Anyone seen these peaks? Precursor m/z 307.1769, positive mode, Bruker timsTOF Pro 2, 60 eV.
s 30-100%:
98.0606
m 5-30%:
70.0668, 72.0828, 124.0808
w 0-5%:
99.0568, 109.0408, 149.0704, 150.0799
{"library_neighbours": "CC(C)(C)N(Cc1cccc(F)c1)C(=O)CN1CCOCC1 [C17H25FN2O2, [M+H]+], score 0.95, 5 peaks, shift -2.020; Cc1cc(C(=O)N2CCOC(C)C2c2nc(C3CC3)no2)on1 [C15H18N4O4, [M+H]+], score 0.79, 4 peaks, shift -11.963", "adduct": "[M+H]+", "candidate_formulas": "C15H22N4O3 (+1.4 ppm), C15H30O2S2 (+2.9 ppm), C10H22F4N4O2 (+5.7 ppm), C15H25ClF2N2 (+7.2 ppm), C12H26N4O3S (-9.6 ppm); 15 CHNOPSFCl formulas within 10 ppm", "formula": "C15H22N4O3", "rdbe": "7", "smiles": "CC(C)C(NC(=O)C1CCCC(=O)N1)c1nc(C2CC2)no1"}
